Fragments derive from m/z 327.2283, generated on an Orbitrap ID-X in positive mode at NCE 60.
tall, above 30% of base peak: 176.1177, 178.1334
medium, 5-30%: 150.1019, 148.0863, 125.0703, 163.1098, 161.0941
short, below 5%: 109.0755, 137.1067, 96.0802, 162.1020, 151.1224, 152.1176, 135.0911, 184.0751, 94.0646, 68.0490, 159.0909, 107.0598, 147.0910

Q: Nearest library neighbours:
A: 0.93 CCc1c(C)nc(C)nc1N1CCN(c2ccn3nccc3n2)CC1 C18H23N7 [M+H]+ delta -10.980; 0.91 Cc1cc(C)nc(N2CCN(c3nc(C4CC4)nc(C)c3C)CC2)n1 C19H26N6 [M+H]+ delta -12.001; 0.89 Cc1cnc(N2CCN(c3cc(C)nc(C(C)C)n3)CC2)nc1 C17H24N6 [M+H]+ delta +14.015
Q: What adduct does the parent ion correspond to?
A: [M+H]+
Q: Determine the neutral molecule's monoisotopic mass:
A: 326.2219
Q: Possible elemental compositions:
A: C10H30N8O2S (-0.7 ppm), C17H30N2O4 (+1.4 ppm), C15H32F2N2OS (+2.1 ppm), C18H26N6 (-2.7 ppm), C20H29F3 (-3.4 ppm); 8 CHNOPSFCl formulas within 5 ppm
Q: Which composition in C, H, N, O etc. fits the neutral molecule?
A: C18H26N6
Q: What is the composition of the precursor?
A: C18H27N6+
Q: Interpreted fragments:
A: 178.1334 C10H16N3+, 176.1177 C10H14N3+, 163.1098 C9H13N3+, 150.1019 C8H12N3+, 148.0863 C8H10N3+
Q: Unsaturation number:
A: 9
Q: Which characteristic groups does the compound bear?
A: piperazine, pyrimidine
Q: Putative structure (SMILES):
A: CCc1c(C)nc(C)nc1N1CCN(c2nc(C)cc(C)n2)CC1
Q: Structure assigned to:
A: 4-[4-(4,6-dimethylpyrimidin-2-yl)piperazin-1-yl]-5-ethyl-2,6-dimethylpyrimidine
